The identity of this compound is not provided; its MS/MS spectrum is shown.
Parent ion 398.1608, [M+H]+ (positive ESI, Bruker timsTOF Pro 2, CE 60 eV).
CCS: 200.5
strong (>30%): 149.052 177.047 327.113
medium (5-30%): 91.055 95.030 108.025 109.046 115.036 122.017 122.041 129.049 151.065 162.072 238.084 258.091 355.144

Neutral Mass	397.1526
Precursor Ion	C18H20F4N5O+
Formula	C18H19F4N5O
Rdbe	10
Smiles	Cc1nnnn1-c1ccc(C(=O)N2CCC(C(F)(F)F)C3(CCC3)C2)c(F)c1
Name	6-[2-fluoro-4-(5-methyl-1H-1,2,3,4-tetrazol-1-yl)benzoyl]-9-(trifluoromethyl)-6-azaspiro[3.5]nonane
